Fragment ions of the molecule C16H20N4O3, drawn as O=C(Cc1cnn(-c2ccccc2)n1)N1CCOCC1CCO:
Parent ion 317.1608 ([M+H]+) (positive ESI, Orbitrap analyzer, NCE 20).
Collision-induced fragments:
strong (>30%): 86.0598 114.0911 132.1017 299.1503 317.1609
medium (5-30%): 158.0711 271.1189
weak (<5%): 58.0649 195.1127 229.1083
